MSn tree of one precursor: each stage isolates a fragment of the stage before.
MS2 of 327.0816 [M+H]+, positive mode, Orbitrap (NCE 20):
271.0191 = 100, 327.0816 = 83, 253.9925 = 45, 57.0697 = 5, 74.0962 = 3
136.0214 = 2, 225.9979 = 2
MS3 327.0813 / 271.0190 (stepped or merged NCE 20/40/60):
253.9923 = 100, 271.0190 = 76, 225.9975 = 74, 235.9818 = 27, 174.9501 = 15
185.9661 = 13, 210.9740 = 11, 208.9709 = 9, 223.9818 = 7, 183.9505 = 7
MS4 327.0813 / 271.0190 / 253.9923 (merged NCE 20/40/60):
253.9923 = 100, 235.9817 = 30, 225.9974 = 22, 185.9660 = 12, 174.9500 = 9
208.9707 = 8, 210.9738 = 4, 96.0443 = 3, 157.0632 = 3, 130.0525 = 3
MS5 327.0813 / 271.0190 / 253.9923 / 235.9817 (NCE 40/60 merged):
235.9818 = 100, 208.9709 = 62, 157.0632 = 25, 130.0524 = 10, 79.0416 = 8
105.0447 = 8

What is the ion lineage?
C13H20BrN4O+, minus C4H8 gives C9H12BrN4O+, minus H3N gives C9H9BrN3O+, minus H2O gives C9H7BrN3+
1. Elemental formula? C13H19BrN4O
2. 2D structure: CC(C)(C)NC(=O)C1CCN(c2ncc(Br)cn2)C1
